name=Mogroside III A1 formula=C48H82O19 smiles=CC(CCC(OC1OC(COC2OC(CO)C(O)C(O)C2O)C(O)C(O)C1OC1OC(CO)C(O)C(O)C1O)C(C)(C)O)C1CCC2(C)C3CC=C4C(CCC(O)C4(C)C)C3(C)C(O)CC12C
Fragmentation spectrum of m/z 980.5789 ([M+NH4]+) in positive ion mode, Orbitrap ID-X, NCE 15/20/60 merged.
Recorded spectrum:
85.028  0.460, 97.028  0.122, 145.049  0.383, 163.060  0.260, 325.113  1.000, 423.362  0.301, 441.372  0.230, 459.383  0.133
